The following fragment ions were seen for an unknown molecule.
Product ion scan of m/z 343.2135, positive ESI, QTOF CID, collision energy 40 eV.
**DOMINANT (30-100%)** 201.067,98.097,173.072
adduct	[M+H]+
formula	C19H26N4O2
groups	amide, tertiary amine, benzene ring, piperidine, pyrimidine
smiles	c1(CCC(=O)N2CCC(CN(C)C)CC2)nc2ccccc2c(=O)[nH]1
